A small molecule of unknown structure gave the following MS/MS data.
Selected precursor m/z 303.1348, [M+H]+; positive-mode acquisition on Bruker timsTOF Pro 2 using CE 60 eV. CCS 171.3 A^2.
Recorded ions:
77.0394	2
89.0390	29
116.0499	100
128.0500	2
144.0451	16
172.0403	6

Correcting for [M+H]+, the parent compound comes out at 303.1348 - 1.0073 = 302.1275 Da.
Mass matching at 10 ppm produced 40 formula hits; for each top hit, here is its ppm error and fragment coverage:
C9H18N8O2S +0.6 ppm, 89%
C17H14N6 -1.6 ppm, 96%
C16H18N2O4 +2.9 ppm, 100%
C14H15FN6O -5.3 ppm, 100%
C16H19ClN4 -7.6 ppm, 96%
Parsimony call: C16H18N2O4 (+2.9 ppm, RDBE 9) beats C14H15FN6O, which covers the fragments equally but needs more heteroatom kinds.
Sub-formulas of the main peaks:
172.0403 C10H6NO2+, loss of C6H13NO2
144.0451 C9H6NO+, loss of C7H13NO3
116.0499 C8H6N+, loss of C8H13NO4
Solution: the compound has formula C16H18N2O4 and SMILES CC(C)(C)C(NC(=O)c1coc(-c2ccccc2)n1)C(=O)O.
